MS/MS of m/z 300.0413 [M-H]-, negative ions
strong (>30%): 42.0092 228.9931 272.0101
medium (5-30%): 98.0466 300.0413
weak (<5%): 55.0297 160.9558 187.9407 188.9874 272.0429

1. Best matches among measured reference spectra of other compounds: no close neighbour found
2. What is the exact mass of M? 301.0497
3. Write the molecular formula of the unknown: C11H13Cl2N5O
4. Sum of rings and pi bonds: 7
5. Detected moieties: benzene ring; aryl chloride
6. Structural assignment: CCOc1c(Cl)cc(Cl)cc1CNc1nnnn1C
7. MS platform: Orbitrap ID-X
8. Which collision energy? 20% (normalized)
